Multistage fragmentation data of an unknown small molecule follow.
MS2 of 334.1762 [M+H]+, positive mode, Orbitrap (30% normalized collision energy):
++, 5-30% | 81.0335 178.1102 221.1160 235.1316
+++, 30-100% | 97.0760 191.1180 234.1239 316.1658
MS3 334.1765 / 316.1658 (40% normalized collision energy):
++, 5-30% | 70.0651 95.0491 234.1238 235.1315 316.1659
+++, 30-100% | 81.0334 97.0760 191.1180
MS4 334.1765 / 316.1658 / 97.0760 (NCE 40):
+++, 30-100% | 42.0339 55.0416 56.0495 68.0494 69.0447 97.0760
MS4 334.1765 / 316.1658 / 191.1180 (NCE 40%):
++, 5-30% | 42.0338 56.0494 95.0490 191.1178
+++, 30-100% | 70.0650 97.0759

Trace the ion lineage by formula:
C17H24N3O4+, minus H2O gives C17H22N3O3+, minus C12H13NO3 gives C5H9N2+
C17H24N3O4+, minus H2O gives C17H22N3O3+, minus C6H7NO2 gives C11H15N2O+
Elemental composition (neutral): C17H23N3O4
What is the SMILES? O=C(CN1CCN(CC(O)c2ccco2)CC1)NCc1ccco1
